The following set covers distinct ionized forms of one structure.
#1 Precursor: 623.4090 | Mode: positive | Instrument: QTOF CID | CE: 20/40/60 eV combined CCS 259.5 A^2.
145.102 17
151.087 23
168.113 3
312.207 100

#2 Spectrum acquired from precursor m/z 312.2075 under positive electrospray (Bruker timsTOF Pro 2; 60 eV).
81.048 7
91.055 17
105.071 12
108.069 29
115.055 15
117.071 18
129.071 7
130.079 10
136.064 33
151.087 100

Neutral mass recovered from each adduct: 311.2009 from 623.4090 as [2M+H]+; 311.2002 from 312.2075 as [M+H]+.
- So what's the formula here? C19H25N3O
- Give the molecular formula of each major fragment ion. from the [M+H]+ precursor, 151.087 C8H11N2O+, 136.064 C7H8N2O+, 117.071 C9H9+, 108.069 C6H8N2+, 91.055 C7H7+
- Structure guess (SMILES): CC(C)c1cc(C(=O)NCC2CCCc3ccccc32)nn1C
- Identity: 1-methyl-5-(propan-2-yl)-N-[(1,2,3,4-tetrahydronaphthalen-1-yl)methyl]-1H-pyrazole-3-carboxamide
